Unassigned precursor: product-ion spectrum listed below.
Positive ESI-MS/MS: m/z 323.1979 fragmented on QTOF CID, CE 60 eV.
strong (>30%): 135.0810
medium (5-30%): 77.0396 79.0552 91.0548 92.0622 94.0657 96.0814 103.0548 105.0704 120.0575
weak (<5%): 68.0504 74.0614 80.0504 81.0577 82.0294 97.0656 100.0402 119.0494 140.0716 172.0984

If [M+H]+ is correct, the neutral compound is 323.1979 - 1.0073 = 322.1906 Da.
My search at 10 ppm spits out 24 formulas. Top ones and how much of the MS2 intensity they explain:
C15H23FN6O -3.5 ppm, 98%
C17H26N2O4 +4.2 ppm, 99%
C17H27ClN4 -5.6 ppm, 96%
C22H26O2 -8.2 ppm, 87%
m/z 140.0716 cannot arise from C15H23FN6O, but from C17H26N2O4 it is readily C7H10NO2+.
Note: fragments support C17H26N2O4 best. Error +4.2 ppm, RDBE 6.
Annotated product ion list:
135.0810 C9H11O+, loss of C8H16N2O3
105.0704 C8H9+, loss of C9H18N2O4
103.0548 C8H7+, loss of C9H20N2O4
92.0622 C7H8+, loss of C10H19N2O4
91.0548 C7H7+, loss of C10H20N2O4; benzyl/tropylium
79.0552 C6H7+, loss of C11H20N2O4
77.0396 C6H5+, loss of C11H22N2O4; phenyl
Annotated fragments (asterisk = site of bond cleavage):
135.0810 *Cc1ccc(OC)cc1C
105.0704 *Cc1ccc(*)cc1C
103.0548 *Cc1ccc(*)cc1C
92.0622 *c1ccc(*)c(C)c1
Top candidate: 2-(hydroxymethyl)-4-methoxy-N-[(4-methoxy-2-methylphenyl)methyl]-2-methylpyrrolidine-1-carboxamide, C17H26N2O4, SMILES OCC1(C)CC(OC)CN1C(=O)NCc1ccc(OC)cc1C
